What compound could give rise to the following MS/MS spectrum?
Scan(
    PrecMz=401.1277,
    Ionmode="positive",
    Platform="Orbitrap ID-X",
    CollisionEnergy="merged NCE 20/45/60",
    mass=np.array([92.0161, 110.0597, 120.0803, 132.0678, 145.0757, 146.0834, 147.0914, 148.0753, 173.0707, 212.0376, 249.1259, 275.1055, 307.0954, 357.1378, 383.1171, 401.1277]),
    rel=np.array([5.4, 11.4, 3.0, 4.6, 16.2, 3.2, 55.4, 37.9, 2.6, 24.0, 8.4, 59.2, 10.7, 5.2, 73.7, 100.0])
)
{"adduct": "[M+H]+", "neutral_mass": "400.1205", "precursor_ion": "C19H21N4O4S+", "fragments": "383.1171 C19H19N4O3S+, 212.0376 C9H10NO3S+, 147.0914 C9H11N2+, 145.0757 C9H9N2+, 92.0161 C2H6NOS+", "neutral_losses": "H2O (water) to 383.1171", "formula": "C19H20N4O4S", "rdbe": "12", "groups": "amide, sulfonamide, benzene ring, pyridine, pyrimidine", "smiles": "Cc1ccc2nc(C)c(NC(=O)c3ccc(S(=O)(=O)N(C)C)cc3)c(=O)n2c1"}
